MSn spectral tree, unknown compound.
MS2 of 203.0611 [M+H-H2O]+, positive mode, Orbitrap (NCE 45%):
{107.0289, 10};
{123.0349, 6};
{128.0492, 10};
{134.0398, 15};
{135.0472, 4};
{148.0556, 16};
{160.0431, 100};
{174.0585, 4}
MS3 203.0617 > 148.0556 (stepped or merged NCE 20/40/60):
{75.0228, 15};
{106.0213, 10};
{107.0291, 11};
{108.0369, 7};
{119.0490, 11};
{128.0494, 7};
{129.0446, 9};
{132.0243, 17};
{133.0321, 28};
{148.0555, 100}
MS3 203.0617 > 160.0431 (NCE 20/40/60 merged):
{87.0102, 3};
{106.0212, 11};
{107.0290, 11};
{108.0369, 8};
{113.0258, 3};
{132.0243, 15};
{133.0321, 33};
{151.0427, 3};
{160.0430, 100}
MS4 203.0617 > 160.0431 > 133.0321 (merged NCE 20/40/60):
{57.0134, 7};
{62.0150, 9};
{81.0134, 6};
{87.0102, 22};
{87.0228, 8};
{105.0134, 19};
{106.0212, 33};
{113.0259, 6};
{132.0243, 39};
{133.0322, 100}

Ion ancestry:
C11H8FN2O+ -(C2HNO)-> C9H7FN+
C11H8FN2O+ -(C2H3O)-> C9H5FN2+ -(CHN)-> C8H4FN+
formula	C11H9FN2O2
smiles	Cc1cc(C(=O)O)nn1-c1cccc(F)c1
name	1-(3-fluorophenyl)-5-methyl-1H-pyrazole-3-carboxylic acid
